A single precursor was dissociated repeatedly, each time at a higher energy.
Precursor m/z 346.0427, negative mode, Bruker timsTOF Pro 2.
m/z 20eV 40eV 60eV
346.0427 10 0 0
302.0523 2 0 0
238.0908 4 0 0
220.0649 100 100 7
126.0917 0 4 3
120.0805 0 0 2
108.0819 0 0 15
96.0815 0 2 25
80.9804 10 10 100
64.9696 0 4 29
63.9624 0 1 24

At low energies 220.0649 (C8H14NO4S-) dominates the spectrum; 80.9804 (C4HS-) does so at high energies.
adduct: [M-H]-
formula: C13H17NO6S2
smiles: O=C(O)c1csc(S(=O)(=O)N2CCOC3(CCOCC3)C2)c1
